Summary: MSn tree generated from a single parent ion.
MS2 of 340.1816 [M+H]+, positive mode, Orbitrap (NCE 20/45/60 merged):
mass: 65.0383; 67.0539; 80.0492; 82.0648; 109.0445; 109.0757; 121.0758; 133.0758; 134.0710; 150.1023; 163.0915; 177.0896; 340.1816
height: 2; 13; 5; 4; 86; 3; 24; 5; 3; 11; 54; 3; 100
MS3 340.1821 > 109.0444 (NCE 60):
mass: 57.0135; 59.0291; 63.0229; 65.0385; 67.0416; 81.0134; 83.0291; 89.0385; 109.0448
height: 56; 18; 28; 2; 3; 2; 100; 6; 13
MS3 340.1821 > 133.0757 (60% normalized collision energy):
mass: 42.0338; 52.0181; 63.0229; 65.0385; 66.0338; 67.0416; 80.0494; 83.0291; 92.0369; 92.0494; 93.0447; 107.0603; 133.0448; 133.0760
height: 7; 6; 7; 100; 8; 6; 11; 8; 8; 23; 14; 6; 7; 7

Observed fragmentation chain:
C20H23FN3O+ -(C13H17N3O)-> C7H6F+
C20H23FN3O+ -(C12H14FNO)-> C8H9N2+
Assigned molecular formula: C20H22FN3O. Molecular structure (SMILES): Cc1ncc2c(n1)CCN(C(=O)C1(c3cccc(F)c3)CCCC1)C2.
